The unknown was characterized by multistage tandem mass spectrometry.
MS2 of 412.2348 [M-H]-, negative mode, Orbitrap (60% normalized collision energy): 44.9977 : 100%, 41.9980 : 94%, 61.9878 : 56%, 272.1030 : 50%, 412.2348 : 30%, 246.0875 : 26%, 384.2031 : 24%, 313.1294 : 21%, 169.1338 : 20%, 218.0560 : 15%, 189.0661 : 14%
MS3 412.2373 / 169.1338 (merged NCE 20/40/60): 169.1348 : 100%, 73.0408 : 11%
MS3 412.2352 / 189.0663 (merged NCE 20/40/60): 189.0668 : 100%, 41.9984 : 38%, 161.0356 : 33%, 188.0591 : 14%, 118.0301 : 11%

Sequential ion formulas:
C22H30N5O3-, minus C13H13N3O2 gives C9H17N2O-
C22H30N5O3-, minus C12H21N3O gives C10H9N2O2-
Formula: C22H31N5O3
Smiles: N1(C)CCC(N2CCC(N(C)C(=O)c3ccc4c(=O)n(CC)c(=O)[nH]c4c3)C2)CC1
